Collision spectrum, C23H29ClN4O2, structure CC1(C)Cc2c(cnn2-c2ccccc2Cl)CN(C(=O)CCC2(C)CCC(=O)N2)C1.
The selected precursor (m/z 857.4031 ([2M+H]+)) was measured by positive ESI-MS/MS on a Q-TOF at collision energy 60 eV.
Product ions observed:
Large [> 30 %]: 276.127 [C15H19ClN3+]
Medium [5–30 %]: 154.087 [C8H12NO2+] / 205.052 [C11H10ClN2+]
Small [≤ 5 %]: 137.062
